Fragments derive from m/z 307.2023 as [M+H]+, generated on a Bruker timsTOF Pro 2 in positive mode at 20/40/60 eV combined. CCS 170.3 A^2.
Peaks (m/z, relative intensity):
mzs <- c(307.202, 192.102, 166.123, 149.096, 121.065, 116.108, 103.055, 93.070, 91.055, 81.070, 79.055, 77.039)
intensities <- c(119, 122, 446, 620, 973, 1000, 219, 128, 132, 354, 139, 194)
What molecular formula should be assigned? C17H26N2O3. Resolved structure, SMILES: c1cccc(OCC)c1CCNC(=O)NC1(CO)CCCC1.
